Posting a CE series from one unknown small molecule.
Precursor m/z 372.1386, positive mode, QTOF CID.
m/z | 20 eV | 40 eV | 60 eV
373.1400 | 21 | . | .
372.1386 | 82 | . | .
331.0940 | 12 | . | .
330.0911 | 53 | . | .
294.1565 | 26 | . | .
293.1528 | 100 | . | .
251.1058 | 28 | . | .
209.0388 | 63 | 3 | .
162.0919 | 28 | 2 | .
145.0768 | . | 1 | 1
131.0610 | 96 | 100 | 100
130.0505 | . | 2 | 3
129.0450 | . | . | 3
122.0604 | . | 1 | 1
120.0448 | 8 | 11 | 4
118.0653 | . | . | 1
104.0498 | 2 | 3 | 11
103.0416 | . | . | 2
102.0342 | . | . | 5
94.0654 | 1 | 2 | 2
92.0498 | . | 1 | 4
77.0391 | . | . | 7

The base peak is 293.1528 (C18H19N3O+) when the collision energy is low and 131.0610 (C8H7N2+) when it is high.
Precursor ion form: [M+H]+. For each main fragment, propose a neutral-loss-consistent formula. 330.0911 C16H16N3O3S+; 293.1528 C18H19N3O+; 162.0919 C10H12NO+; 131.0610 C8H7N2+; 120.0448 C7H6NO+; 104.0498 C7H6N+. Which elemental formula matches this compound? C19H21N3O3S. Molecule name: 2-[N-(3-cyanophenyl)methanesulfonamido]-N-phenyl-N-(propan-2-yl)acetamide. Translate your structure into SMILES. C(C)(C)N(C(=O)CN(c1cccc(C#N)c1)S(C)(=O)=O)c1ccccc1.
